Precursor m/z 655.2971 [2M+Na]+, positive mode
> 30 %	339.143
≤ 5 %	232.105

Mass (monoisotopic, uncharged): 316.1535. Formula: C16H20N4O3. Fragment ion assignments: 339.143 C16H20N4NaO3+. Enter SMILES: Cc1cc[nH]c1C(=O)NCC1CCOC1c1nc(C2CC2)no1. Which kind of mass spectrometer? Bruker timsTOF Pro 2. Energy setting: stepped 20/40/60 eV. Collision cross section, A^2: 236.2.
